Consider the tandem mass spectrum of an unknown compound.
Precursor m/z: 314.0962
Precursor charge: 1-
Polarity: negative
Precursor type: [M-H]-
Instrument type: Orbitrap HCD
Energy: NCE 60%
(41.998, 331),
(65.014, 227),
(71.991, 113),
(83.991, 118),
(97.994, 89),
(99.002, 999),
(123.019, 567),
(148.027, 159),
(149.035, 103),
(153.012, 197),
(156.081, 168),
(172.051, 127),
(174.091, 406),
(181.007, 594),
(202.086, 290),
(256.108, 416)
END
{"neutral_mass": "315.1041", "formula": "C16H17N3O2S", "groups": "amide; lactam; benzene ring; thiazole", "smiles": "O=C(Nc1nccs1)C1CC(=O)N(c2ccc(C)cc2C)C1"}
